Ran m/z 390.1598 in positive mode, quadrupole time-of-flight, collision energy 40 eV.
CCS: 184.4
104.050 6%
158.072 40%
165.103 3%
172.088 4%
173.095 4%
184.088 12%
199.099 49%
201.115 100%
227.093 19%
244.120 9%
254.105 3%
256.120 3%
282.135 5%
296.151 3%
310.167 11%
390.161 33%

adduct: [M+H]+
neutral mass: 389.1522
candidate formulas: C18H23N5O3S (+0.9 ppm), C20H24ClF4N (-2.1 ppm), C14H31NO7S2 (-4.3 ppm), C10H19F4N9O3 (-5.6 ppm), C15H24F5N3OS (-9.0 ppm); 102 CHNOPSFCl formulas within 10 ppm
formula: C18H23N5O3S
fragments: 227.093 C12H11N4O+, 201.115 C11H13N4+, 199.099 C11H11N4+, 184.088 C11H10N3+, 158.072 C9H8N3+
smiles: CS(=O)(=O)CC1(CNC(=O)N2CCn3c(nnc3-c3ccccc3)C2)CC1
